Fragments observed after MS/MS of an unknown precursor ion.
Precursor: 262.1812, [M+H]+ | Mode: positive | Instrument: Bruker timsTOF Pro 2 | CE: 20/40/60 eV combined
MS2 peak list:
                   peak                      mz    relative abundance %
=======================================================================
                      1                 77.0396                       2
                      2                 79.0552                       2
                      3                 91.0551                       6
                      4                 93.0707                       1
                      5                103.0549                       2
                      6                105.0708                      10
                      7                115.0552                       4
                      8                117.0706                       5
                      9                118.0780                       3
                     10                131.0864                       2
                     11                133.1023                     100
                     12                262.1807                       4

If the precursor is [M+H]+, then M = 262.1812 - 1.0073 = 261.1739 Da.
10 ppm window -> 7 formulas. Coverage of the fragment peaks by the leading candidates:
C9H23N7S +1.4 ppm, 2%
C16H23NO2 +4.0 ppm, 100%
C11H21F2N5 -9.9 ppm, 5%
C9H20FN7O +9.9 ppm, 79%
Looks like C16H23NO2 is the answer: fragments fit, +4.0 ppm, RDBE 6.
Reading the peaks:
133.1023 C10H13+, loss of C6H11NO2
118.0780 C9H10+, loss of C7H14NO2
117.0706 C9H9+, loss of C7H15NO2
115.0552 C9H7+, loss of C7H17NO2
105.0708 C8H9+, loss of C8H15NO2
91.0551 C7H7+, loss of C9H17NO2; benzyl/tropylium
Proposed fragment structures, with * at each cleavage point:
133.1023 *Cc1c(C)cc(C)cc1C
118.0780 *c1c(C)cc(C)cc1C
117.0706 *c1c(C)cc(C)cc1C
The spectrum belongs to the C16H23NO2 compound Cc1cc(C)c(CN2CCCC(C(=O)O)C2)c(C)c1.
